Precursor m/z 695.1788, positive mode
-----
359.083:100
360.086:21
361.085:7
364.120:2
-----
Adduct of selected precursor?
[2M+Na]+
Which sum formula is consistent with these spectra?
C16H17FN2O3S
PRECURSOR_FORMULA:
C32H34F2N4NaO6S2+
MS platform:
Bruker timsTOF Pro 2
Which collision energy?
40 eV
CCS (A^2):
258.2
